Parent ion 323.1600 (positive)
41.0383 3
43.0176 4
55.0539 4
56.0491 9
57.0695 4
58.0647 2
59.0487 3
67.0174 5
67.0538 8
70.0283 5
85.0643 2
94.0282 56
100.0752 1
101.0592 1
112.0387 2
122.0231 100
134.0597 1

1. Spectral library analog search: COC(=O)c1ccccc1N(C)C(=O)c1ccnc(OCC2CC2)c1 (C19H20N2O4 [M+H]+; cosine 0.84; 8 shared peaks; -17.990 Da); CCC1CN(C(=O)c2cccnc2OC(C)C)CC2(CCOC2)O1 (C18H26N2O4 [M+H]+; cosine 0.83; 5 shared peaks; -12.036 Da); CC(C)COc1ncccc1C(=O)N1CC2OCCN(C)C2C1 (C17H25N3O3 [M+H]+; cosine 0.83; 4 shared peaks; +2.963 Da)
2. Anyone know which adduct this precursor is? [M+H]+
3. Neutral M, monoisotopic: 322.1529
4. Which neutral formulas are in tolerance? C14H24F2N2O2S (+0.2 ppm), C16H22N2O5 (-0.5 ppm), C15H28FO2PS (-1.4 ppm), C17H26N2S2 (-3.2 ppm), C17H18N6O (-4.6 ppm); 19 CHNOPSFCl formulas within 5 ppm
5. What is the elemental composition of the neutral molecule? C16H22N2O5
6. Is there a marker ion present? 57.0695 = butyl cation
7. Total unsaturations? 7
8. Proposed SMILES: COC(=O)CCCNC(=O)c1ccnc(OC2CCOCC2)c1
9. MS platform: Orbitrap ID-X
10. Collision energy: NCE 60%
